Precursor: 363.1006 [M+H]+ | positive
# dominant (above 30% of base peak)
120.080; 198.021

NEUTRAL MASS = 362.0936
FORMULA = C17H18N2O5S
DIAGNOSTIC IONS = 120.080 = phenylalanine immonium
SMILES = CC(=O)Nc1ccc(S(=O)(=O)NC(Cc2ccccc2)C(=O)O)cc1
INSTRUMENT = Orbitrap ID-X
COLLISION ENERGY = NCE 30
